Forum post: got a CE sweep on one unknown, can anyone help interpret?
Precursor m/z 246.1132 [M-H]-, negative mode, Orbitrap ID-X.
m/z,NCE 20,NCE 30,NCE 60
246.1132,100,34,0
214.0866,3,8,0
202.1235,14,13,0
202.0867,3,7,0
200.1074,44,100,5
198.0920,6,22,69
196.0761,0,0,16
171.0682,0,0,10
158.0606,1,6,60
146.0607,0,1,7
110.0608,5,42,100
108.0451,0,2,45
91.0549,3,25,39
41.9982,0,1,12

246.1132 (C14H16NO3-) dominates at low energy and 110.0608 (C6H8NO-) at high energy.
Q: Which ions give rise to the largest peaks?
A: 202.1235 C13H16NO-, 200.1074 C13H14NO-, 198.0920 C13H12NO-, 196.0761 C13H10NO-, 171.0682 C11H9NO-, 158.0606 C10H8NO-, 110.0608 C6H8NO-, 108.0451 C6H6NO-
Q: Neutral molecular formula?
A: C14H17NO3
Q: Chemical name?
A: 1-(3-METHYLBENZOYL)PIPERIDINE-2-CARBOXYLIC ACID
Q: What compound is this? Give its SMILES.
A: Cc1cccc(C(=O)N2CCCCC2C(=O)O)c1
